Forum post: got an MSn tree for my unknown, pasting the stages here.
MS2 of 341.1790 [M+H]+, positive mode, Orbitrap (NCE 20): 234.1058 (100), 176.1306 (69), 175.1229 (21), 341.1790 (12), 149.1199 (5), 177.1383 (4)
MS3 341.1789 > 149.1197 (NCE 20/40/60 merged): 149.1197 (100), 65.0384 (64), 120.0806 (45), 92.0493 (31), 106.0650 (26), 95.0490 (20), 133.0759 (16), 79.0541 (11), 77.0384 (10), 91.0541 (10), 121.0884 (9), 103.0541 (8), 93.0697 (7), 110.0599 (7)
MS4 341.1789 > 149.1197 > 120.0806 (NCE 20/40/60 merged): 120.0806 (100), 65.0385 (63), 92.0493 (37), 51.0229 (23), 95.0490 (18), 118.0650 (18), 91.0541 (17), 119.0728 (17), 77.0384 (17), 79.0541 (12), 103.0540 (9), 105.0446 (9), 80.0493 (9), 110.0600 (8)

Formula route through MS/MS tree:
C19H25N4S+ -(C9H10N3S)-> C10H15N+ -(C2H5)-> C8H10N+
Provide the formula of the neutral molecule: C19H24N4S. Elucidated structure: CCN(CC)c1ccc(C=NNC(=S)NCc2ccccc2)cc1.
